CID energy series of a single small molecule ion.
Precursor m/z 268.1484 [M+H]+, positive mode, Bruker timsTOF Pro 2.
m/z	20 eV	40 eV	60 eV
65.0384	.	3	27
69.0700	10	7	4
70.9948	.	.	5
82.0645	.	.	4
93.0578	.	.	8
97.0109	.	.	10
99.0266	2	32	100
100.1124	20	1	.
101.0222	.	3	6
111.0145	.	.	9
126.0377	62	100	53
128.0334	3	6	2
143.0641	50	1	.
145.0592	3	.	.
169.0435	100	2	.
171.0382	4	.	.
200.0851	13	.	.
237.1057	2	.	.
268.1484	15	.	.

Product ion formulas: 200.0851 C8H14N3OS+; 169.0435 C7H9N2OS+; 143.0641 C6H11N2S+; 126.0377 C6H8NS+; 100.1124 C6H14N+; 97.0109 C5H5S+; 65.0384 C5H5+. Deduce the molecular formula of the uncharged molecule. C13H21N3OS. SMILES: C(=O)(NCc1ncc(CC)s1)N(C)C(C)C1CC1. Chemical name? 3-(1-cyclopropylethyl)-1-[(5-ethyl-1,3-thiazol-2-yl)methyl]-3-methylurea.
